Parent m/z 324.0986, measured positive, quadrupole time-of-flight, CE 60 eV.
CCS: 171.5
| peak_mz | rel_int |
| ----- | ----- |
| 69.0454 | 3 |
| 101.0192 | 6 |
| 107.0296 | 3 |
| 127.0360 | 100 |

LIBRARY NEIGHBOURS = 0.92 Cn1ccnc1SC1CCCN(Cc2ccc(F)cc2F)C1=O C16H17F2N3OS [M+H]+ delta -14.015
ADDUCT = [M+H]+
NEUTRAL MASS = 323.0904
FORMULA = C15H15F2N3OS
PRECURSOR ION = C15H16F2N3OS+
GROUPS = lactam, thioether, benzene ring, imidazole, aryl fluoride
SMILES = c1c(F)ccc(CN2CCCC(Sc3ncc[nH]3)C2=O)c1F
